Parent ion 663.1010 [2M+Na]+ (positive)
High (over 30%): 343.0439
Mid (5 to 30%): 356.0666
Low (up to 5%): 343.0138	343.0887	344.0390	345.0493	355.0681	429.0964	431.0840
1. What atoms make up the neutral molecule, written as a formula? C11H11F3N4O2S
2. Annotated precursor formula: C22H22F6N8NaO4S2+
3. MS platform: Bruker timsTOF Pro 2
4. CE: 20 eV
5. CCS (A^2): 238.8
